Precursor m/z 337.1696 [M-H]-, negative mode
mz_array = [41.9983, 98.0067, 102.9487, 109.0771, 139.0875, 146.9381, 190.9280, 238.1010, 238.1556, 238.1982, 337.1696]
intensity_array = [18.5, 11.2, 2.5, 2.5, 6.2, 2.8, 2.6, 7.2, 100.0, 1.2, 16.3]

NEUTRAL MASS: 338.1776
CANDIDATE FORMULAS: C15H28ClFN2O3 (-1.1 ppm), C16H26N4O2S (-2.3 ppm), C14H25F3N4S (+4.9 ppm); 18 CHNOPSFCl formulas within 5 ppm
FORMULA: C16H26N4O2S
FRAGMENTS: 238.1556 C12H20N3O2-, 238.1010 C11H16N3OS-, 139.0875 C7H11N2O-, 98.0067 C4H4NS-, 41.9983 CNO-
SMILES: CC(C)(C)NC(=O)N1CCC(CNC(=O)Nc2cccs2)CC1
INSTRUMENT: Orbitrap ID-X
COLLISION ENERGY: stepped or merged NCE 15/20/60
